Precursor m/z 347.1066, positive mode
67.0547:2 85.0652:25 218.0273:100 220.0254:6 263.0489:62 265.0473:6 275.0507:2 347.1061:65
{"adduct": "[M+H]+", "neutral_mass": "346.0987", "formula": "C17H18N2O4S", "precursor_ion": "C17H19N2O4S+", "fragments": "263.0489 C12H11N2O3S+, 218.0273 C11H8NO2S+, 85.0652 C5H9O+", "smiles": "O=C(CN1c2cccc3cccc(c23)S1(=O)=O)NC1CCOCC1", "instrument": "Bruker timsTOF Pro 2", "collision_energy": "20 eV", "ccs": "176.3"}
